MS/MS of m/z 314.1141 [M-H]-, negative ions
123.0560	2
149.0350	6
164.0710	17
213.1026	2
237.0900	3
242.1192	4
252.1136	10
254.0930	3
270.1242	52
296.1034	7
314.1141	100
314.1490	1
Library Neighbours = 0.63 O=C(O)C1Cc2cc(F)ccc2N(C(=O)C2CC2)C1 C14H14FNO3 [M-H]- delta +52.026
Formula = C16H17N3O4
Fragments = 270.1242 C15H16N3O2-, 252.1136 C15H14N3O-, 164.0710 C9H10NO2-
Smiles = Cc1n[nH]c(=O)c(C(=O)N(C)Cc2ccc(C(=O)O)cc2)c1C
Instrument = Orbitrap ID-X
Collision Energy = NCE 20%
